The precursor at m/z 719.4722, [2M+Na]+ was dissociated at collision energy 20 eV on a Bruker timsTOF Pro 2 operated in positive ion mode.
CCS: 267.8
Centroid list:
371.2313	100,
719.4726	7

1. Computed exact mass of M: 348.2413
2. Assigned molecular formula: C20H32N2O3
3. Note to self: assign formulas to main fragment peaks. 371.2313 C20H32N2NaO3+
